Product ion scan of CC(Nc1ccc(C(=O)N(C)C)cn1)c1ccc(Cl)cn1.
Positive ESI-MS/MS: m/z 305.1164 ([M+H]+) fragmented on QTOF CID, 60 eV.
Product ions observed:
strong (>30%): 104.050 111.995 121.040 140.027
medium (5-30%): 76.019 77.039 78.036 105.057
CCS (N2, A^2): 174.5
